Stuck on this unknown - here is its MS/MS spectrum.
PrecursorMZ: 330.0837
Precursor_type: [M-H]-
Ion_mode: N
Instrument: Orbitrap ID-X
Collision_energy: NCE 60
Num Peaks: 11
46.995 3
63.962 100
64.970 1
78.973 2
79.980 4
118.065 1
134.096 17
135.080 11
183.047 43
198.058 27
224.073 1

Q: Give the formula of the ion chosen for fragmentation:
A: C14H20NO4S2-
Q: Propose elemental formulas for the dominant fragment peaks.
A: 198.058 C9H12NO2S-, 183.047 C9H11O2S-, 63.962 O2S-
Q: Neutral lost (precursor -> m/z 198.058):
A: C5H8O2S
Q: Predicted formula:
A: C14H21NO4S2
Q: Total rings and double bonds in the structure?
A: 5
Q: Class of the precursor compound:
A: Organic acids and derivatives > Carboxylic acids and derivatives > Amino acids, peptides, and analogues
Q: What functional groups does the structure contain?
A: carboxylic acid, sulfonamide, thioether, benzene ring
Q: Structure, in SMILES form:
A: CSCCC(NS(=O)(=O)c1ccc(C(C)C)cc1)C(=O)O
